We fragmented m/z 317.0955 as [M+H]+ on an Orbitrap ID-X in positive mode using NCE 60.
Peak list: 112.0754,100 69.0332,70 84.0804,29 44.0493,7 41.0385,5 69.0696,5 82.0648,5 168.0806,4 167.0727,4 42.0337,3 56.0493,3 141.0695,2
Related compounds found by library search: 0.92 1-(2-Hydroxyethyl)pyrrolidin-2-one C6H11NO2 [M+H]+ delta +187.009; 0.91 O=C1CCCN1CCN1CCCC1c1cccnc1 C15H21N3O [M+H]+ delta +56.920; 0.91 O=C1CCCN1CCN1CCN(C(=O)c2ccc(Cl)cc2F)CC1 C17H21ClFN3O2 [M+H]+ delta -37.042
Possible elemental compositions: C16H16N2O3S (+0.2 ppm), C15H18ClFO4 (+1.5 ppm), C13H17FN2O4S (-3.4 ppm), C13H14F2N2O5 (+3.6 ppm), C11H16F4N2O2S (+4.3 ppm); 33 CHNOPSFCl formulas within 5 ppm
Molecular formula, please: C16H16N2O3S
Which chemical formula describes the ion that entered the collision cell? C16H17N2O3S+
Main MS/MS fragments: 112.0754 C6H10NO+, 84.0804 C5H10N+, 69.0332 C4H5O+
Please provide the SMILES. O=C1CCCN1CCN1c2cccc3cccc(c23)S1(=O)=O
